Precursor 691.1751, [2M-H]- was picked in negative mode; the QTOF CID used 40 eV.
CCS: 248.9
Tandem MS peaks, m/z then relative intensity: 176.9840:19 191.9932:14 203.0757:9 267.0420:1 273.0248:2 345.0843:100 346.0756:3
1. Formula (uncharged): C13H16F2N4O3S
2. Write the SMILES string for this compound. O=S(=O)(NCc1cn(CC(O)CC)nn1)c1ccc(F)c(F)c1
